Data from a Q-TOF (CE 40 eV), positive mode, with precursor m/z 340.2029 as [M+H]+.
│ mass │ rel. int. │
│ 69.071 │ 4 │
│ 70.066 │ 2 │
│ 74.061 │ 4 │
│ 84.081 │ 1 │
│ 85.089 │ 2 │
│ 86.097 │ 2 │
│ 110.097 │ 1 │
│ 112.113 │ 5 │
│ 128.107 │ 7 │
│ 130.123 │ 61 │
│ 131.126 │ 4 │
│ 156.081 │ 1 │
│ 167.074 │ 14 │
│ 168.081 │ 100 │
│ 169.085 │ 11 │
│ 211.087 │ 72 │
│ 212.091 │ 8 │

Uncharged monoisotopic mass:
339.1947
Elemental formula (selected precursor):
C20H26N3O2+
Major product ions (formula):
211.087 C13H11N2O+, 168.081 C12H10N+, 167.074 C12H9N+, 130.123 C7H16NO+, 128.107 C7H14NO+, 112.113 C7H14N+, 74.061 C3H8NO+, 69.071 C5H9+
What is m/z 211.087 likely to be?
C13H11N2O+
What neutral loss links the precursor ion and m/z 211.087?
C7H15NO
What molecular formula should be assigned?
C20H25N3O2
Unsaturation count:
10
Functional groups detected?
urea, benzene ring, pyridine, morpholine
What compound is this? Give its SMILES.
c1(-c2ccccn2)cccc(CNC(=O)N2CCOC(C)(CC)C2)c1
